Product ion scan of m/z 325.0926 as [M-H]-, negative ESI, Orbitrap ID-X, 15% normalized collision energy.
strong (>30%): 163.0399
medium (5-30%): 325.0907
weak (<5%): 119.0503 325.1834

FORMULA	C15H18O8
SMILES	O=C(C=Cc1ccccc1O)OC1OC(CO)C(O)C(O)C1O
NAME	beta-D-Glucopyranose, 1-O-[(2E)-3-(2-hydroxyphenyl)-1-oxo-2-propen-1-yl]-
